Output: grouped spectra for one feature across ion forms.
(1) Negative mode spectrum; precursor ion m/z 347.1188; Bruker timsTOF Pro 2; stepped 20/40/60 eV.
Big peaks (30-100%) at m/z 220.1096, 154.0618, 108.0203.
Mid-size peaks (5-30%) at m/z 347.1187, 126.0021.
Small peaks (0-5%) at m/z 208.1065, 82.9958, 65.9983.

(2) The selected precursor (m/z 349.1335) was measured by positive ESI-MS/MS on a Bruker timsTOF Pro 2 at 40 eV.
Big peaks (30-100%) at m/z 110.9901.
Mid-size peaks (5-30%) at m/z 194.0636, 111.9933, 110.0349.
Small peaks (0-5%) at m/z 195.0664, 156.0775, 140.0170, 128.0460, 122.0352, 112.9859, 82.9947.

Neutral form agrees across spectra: 348.1261 from 347.1188 as [M-H]-, 348.1262 from 349.1335 as [M+H]+.
{"formula": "C16H20N4O3S", "fragments": "from the [M-H]- precursor, 220.1096 C11H14N3O2-, 154.0618 C6H8N3O2-, 126.0021 C5H4NOS-, 108.0203 C4H2N3O-", "smiles": "CCOC(=O)c1c[nH]n(C2CCN(C(=O)c3cccs3)CC2)c1=N"}
